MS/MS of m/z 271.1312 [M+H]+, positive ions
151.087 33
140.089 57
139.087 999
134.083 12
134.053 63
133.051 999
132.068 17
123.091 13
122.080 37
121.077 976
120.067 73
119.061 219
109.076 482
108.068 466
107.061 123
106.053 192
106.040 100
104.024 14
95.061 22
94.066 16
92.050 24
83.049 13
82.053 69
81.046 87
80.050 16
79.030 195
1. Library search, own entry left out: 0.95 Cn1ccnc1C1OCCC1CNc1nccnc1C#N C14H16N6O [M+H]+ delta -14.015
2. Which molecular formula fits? C13H14N6O
3. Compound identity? 3-({[(2R,3S)-2-(1H-imidazol-2-yl)oxolan-3-yl]methyl}amino)pyrazine-2-carbonitrile
4. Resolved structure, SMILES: c1cnc(NCC2CCOC2c2ncc[nH]2)c(C#N)n1
5. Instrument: Bruker timsTOF Pro 2
6. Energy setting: 40 eV
7. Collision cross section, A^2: 157.9
